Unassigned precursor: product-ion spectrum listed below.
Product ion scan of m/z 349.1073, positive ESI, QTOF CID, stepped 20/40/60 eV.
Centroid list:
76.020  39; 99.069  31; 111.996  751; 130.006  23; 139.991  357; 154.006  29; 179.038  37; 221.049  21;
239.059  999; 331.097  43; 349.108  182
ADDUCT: [M+H]+
PRECURSOR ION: C16H18ClN4O3+
FORMULA: C16H17ClN4O3
GROUPS: amide; pyridine; morpholine; aryl chloride
SMILES: CC1OCCN(C(=O)c2ccc(Cl)cn2)C1c1nc(C2CC2)no1
